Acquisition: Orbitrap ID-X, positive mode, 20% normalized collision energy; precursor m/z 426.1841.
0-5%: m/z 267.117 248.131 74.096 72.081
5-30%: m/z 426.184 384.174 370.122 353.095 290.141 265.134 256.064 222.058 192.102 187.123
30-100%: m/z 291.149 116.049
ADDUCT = [M+H]+
CANDIDATE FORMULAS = C13H31ClF2N5O4P (-0.5 ppm), C23H27N3O3S (-1.2 ppm), C16H32N3O6PS (+4.4 ppm); 70 CHNOPSFCl formulas within 5 ppm
FORMULA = C23H27N3O3S
NAME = 1-acetyl-N-[(4-cyanophenyl)methyl]-N-(2-methylpropyl)-1,2,3,4-tetrahydroquinoline-7-sulfonamide
SMILES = c1cc(S(=O)(=O)N(Cc2ccc(C#N)cc2)CC(C)C)cc2c1CCCN2C(C)=O
